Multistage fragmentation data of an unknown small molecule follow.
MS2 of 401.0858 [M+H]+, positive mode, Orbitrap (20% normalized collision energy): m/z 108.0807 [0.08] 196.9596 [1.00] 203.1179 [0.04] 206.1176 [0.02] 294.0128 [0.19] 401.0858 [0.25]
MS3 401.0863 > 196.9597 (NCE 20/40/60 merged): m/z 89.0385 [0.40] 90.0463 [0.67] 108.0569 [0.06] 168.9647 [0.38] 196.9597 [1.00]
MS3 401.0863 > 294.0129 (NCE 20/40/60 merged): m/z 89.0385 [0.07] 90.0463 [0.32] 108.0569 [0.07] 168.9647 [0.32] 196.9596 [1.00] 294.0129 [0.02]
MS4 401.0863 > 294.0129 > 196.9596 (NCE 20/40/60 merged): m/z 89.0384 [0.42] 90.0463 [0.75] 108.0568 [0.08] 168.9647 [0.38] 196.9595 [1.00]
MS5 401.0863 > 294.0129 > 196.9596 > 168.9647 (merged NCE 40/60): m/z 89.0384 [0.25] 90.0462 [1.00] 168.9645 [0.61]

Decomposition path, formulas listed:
C20H22BrN2O2+ -(C12H16N2O)-> C8H6BrO+
C20H22BrN2O2+ -(C7H9N)-> C13H13BrNO2+ -(C5H7NO)-> C8H6BrO+ -(CO)-> C7H6Br+
Q: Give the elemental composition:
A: C20H21BrN2O2
Q: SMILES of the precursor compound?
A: Cc1ccc(Br)c(C(=O)N2CCC(C(=O)N(C)c3ccccc3)C2)c1
